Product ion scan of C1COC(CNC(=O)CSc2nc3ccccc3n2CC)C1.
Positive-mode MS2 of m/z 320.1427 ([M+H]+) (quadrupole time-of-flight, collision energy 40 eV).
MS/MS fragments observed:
# S (above 30% of base peak)
191.0640 [C10H11N2S+] 219.0595 [C11H11N2OS+]
# M (5-30%)
119.0610 [C7H7N2+] 157.0765 163.0329 [C8H7N2S+] 177.0487 [C9H9N2S+]
# W (below 5%)
158.0839 191.0282 [C9H7N2OS+]
Collision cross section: 179.0
